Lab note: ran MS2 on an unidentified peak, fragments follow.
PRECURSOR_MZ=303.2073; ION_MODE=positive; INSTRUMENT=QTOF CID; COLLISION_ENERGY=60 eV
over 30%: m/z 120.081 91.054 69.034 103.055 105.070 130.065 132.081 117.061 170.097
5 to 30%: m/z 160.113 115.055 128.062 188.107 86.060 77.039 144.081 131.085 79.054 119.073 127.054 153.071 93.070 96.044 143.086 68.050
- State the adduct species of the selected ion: [M+H]+
- Theoretical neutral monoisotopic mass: 302.1994
- Formula, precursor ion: C18H27N2O2+
- Fragment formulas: 120.081 C8H10N+, 105.070 C8H9+, 103.055 C8H7+, 91.054 C7H7+, 69.034 C4H5O+
- Ion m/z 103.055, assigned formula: C8H7+
- Loss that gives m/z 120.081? C10H17NO2
- Class-specific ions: 91.054 = benzyl/tropylium
- What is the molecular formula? C18H26N2O2
- Number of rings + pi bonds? 7
- What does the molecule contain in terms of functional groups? lactam; secondary amine; benzene ring
- Proposed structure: O=C1CCCN1CC(NCC1CCCCO1)c1ccccc1
